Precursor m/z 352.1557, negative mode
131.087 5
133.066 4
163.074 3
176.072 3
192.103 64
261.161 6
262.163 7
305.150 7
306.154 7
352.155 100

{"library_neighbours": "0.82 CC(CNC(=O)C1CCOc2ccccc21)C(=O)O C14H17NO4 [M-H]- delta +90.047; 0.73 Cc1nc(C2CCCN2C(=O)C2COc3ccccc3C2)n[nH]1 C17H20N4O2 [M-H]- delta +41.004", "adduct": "[M-H]-", "formula": "C21H23NO4", "fragments": "192.103 C11H14NO2-, 133.066 C9H9O-, 131.087 C10H11-", "smiles": "Cc1cccc(CC(CNC(=O)C2CCOc3ccccc32)C(=O)O)c1", "name": "3-[(3,4-dihydro-2H-1-benzopyran-4-yl)formamido]-2-[(3-methylphenyl)methyl]propanoic acid", "instrument": "Bruker timsTOF Pro 2", "collision_energy": "20/40/60 eV combined", "ccs": "191.7"}
